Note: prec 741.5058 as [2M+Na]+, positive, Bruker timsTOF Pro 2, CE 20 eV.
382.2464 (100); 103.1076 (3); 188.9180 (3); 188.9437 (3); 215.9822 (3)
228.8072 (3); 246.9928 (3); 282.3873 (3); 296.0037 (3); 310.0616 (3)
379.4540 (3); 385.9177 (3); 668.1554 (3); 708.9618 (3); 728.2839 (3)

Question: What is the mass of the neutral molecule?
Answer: 359.2573
Question: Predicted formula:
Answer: C21H33N3O2
Question: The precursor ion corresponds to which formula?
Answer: C42H66N6NaO4+
Question: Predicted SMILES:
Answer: CCN(C)C1CCN(C(=O)Cc2ccc(NC(=O)CC(C)(C)C)cc2)C1
Question: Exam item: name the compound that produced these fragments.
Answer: N-[4-(2-{3-[ethyl(methyl)amino]pyrrolidin-1-yl}-2-oxoethyl)phenyl]-3,3-dimethylbutanamide
